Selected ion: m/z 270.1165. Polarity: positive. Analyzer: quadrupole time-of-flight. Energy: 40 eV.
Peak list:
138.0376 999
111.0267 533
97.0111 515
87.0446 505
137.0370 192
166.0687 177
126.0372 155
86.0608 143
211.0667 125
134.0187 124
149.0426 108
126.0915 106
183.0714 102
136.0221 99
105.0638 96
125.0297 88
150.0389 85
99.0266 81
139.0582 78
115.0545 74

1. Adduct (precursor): [M+H]+
2. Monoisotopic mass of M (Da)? 269.1086
3. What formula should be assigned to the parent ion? C13H20NO3S+
4. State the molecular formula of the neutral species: C13H19NO3S
5. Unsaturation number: 5
6. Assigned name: 4-[2-methyl-6-(thiophen-3-yl)morpholin-4-yl]butanoic acid
7. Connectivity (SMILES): s1ccc(C2CN(CCCC(=O)O)CC(C)O2)c1
